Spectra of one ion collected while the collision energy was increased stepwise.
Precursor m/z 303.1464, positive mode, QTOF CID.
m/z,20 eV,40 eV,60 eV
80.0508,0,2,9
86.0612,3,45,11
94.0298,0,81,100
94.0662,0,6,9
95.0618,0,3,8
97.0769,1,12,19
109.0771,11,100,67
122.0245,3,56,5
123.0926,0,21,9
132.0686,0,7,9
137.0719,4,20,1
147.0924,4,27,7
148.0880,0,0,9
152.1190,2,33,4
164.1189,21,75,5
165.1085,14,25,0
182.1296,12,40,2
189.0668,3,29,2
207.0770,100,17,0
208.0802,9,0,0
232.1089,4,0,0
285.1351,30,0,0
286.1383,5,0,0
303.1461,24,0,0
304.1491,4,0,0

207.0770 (C10H11N2O3+) is most intense at low collision energy but is overtaken by 94.0298 (C5H4NO+) at high collision energy.
1. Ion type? [M+H]+
2. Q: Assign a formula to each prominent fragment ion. 285.1351 C15H17N4O2+; 207.0770 C10H11N2O3+; 189.0668 C10H9N2O2+; 182.1296 C9H16N3O+; 164.1189 C9H14N3+; 152.1190 C8H14N3+; 147.0924 C9H11N2+; 137.0719 C7H9N2O+
3. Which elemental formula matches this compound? C15H18N4O3
4. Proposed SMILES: Cc1nn(C)cc1C1OCCC1NC(=O)c1ncccc1O
